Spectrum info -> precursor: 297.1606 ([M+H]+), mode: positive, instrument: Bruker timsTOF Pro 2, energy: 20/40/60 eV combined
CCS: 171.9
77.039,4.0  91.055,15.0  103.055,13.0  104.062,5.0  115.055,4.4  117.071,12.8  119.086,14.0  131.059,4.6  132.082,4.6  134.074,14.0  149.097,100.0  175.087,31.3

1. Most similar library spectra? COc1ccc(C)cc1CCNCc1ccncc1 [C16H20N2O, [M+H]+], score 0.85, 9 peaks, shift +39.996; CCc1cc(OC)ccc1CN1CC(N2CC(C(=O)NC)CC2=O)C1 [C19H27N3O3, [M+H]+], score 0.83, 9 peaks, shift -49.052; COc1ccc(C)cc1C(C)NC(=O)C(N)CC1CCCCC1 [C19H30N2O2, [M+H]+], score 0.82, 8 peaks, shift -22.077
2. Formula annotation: C18H20N2O2
3. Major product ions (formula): 175.087 C10H11N2O+, 149.097 C10H13O+, 91.055 C7H7+
4. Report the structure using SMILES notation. COc1ccc(C)cc1C(C)Nc1ccc2c(c1)C(=O)NC2
